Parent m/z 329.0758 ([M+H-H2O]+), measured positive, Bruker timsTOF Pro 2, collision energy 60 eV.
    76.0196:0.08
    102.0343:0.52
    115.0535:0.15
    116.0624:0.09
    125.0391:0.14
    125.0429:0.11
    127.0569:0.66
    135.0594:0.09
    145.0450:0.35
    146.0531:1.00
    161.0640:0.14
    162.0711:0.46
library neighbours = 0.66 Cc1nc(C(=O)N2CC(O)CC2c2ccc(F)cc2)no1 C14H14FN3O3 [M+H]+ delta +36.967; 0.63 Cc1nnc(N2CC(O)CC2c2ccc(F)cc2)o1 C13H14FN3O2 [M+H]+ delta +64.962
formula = C17H15FN2O3S
fragments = 162.0711 C10H9FN+; 146.0531 C10H7F+; 145.0450 C10H6F+; 115.0535 C9H7+; 102.0343 C7H4N+
smiles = N#Cc1ccc(S(=O)(=O)N2CC(O)CC2c2ccc(F)cc2)cc1
name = 4-{[2-(4-fluorophenyl)-4-hydroxypyrrolidin-1-yl]sulfonyl}benzonitrile
